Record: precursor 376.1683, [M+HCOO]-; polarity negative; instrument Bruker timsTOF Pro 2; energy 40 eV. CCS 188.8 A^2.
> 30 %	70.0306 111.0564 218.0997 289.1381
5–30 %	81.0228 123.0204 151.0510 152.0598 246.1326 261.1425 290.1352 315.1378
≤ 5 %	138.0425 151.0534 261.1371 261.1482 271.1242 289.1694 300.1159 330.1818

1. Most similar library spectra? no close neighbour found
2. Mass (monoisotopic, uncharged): 331.1696
3. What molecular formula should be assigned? C18H22FN3O2
4. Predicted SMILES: Fc1ccc(C(C)(C)C2(NC(=O)Nc3c(C)noc3C)CC2)cc1
